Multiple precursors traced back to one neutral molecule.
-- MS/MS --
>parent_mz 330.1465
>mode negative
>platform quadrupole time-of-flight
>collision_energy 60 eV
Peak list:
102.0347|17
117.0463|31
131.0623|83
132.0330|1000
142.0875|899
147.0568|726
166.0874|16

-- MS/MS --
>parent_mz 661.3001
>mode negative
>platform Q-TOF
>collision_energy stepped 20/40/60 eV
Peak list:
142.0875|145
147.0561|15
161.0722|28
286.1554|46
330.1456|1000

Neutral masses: 331.1538 from 330.1465 as [M-H]-; 331.1537 from 661.3001 as [2M-H]-.
- Molecular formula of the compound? C17H21N3O4
- Note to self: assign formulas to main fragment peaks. from the [2M-H]- precursor, 330.1456 C17H20N3O4-, 286.1554 C16H20N3O2-, 142.0875 C7H12NO2-
- Top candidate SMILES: Cn1c(=O)n(CC(=O)NC2(C(=O)O)CCCCC2)c2ccccc21
